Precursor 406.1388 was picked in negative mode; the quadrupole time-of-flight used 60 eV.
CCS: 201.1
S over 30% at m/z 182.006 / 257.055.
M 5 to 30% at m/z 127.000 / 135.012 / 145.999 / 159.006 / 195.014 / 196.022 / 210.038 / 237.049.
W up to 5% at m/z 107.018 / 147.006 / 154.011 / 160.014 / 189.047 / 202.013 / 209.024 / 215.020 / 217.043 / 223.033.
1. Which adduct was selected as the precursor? [M-H]-
2. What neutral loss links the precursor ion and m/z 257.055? C9H11NO
3. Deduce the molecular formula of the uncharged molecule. C20H20F3N3O3
4. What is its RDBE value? 11
5. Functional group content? amide; phenol; urea; benzene ring; piperazine; aryl fluoride
6. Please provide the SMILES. CN(Cc1ccccc1)C(=O)N1CCN(C(=O)c2cc(F)c(F)c(O)c2F)CC1
7. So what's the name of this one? N-benzyl-N-methyl-4-(2,4,5-trifluoro-3-hydroxybenzoyl)piperazine-1-carboxamide
